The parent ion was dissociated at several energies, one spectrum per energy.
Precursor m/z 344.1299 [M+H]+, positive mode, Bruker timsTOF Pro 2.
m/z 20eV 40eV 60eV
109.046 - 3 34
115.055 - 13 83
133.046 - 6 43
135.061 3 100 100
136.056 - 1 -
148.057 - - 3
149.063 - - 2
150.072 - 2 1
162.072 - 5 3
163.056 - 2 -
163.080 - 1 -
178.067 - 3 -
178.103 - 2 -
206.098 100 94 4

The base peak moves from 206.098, C12H13FNO+, at the lowest energy to 135.061, C9H8F+, at the highest.
1. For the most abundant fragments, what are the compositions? 206.098 C12H13FNO+, 135.061 C9H8F+, 133.046 C9H6F+, 109.046 C7H6F+
2. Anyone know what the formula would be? C19H18FNO4
3. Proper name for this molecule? N-[2-(1,3-dioxaindan-5-yloxy)ethyl]-1-(4-fluorophenyl)cyclopropane-1-carboxamide
4. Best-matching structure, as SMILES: O=C(NCCOc1ccc2c(c1)OCO2)C1(c2ccc(F)cc2)CC1
